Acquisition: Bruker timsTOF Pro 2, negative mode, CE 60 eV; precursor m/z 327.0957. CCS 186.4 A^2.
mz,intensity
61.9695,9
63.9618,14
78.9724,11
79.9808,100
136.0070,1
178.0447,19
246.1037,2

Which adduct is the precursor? [M-H]-. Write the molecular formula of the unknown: C13H20N4O2S2. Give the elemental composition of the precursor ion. C13H19N4O2S2-. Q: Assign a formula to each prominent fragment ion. 178.0447 C8H8N3S-; 79.9808 H2NO2S-; 78.9724 HNO2S-; 63.9618 O2S-; 61.9695 NOS-. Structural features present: sulfonamide, thiophene, pyrimidine. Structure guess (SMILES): Cc1nc(NCC(C)(C)CS(N)(=O)=O)c2c(C)csc2n1.
